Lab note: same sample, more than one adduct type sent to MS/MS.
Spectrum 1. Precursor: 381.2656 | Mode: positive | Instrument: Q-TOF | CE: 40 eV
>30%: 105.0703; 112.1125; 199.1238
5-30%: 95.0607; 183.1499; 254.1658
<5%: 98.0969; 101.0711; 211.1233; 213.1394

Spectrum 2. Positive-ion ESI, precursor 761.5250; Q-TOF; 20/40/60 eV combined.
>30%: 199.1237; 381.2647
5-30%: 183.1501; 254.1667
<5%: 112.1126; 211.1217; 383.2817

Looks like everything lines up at 380.2583 from 381.2656 as [M+H]+, 380.2589 from 761.5250 as [2M+H]+ neutral.
Q: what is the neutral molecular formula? C23H32N4O. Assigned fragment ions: from the [2M+H]+ precursor, 381.2647 C23H33N4O+, 254.1667 C16H20N3+, 199.1237 C13H15N2+, 183.1501 C10H19N2O+. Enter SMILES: CC(C(=O)NC1CCCCC1)N1CCc2c(ncn2CCc2ccccc2)C1.
